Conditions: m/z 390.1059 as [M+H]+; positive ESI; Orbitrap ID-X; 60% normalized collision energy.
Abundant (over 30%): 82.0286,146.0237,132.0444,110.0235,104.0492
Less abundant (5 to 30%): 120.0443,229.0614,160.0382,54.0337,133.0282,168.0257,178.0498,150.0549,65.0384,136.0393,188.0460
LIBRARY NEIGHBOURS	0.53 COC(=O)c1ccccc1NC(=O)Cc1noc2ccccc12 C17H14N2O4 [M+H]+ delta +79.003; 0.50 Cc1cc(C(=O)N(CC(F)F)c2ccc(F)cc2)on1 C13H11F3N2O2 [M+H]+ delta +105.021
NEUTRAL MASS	389.0987
FORMULA	C19H14F3N3O3
FRAGMENTS	146.0237 C8H4NO2+; 132.0444 C8H6NO+; 82.0286 C4H4NO+
SMILES	Cc1cc(C(=O)Nc2cccc(C(=O)Nc3cccc(C(F)(F)F)c3)c2)on1
